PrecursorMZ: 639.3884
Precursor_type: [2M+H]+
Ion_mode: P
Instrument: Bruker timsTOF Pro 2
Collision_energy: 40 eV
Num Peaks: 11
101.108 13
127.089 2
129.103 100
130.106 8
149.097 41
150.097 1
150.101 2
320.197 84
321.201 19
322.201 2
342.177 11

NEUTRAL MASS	319.1896
FORMULA	C17H25N3O3
PRECURSOR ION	C34H51N6O6+
FRAGMENTS	320.197 C17H26N3O3+; 149.097 C10H13O+; 129.103 C6H13N2O+; 101.108 C5H13N2+
RDBE	7
GROUPS	lactam; phenol; urea; benzene ring; piperazine
SMILES	Cc1cc(CCNC(=O)N2CC(=O)N(C)C(C)C2)cc(C)c1O
